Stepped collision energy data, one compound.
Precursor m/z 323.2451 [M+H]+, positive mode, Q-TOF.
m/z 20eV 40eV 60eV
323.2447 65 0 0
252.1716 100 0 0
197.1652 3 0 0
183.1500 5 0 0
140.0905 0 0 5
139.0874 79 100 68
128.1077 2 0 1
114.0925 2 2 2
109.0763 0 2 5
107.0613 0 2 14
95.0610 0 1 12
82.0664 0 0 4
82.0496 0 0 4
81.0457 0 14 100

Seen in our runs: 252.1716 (C13H22N3O2+) tops the low-energy scan, 81.0457 (C4H5N2+) tops the high-energy scan.
Annotate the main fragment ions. 252.1716 C13H22N3O2+, 139.0874 C7H11N2O+, 107.0613 C6H7N2+, 95.0610 C5H7N2+, 81.0457 C4H5N2+
Molecular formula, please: C17H30N4O2
Inferred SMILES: COCCn1cc(CN2CC(OC)CC2CN2CCCC2)cn1
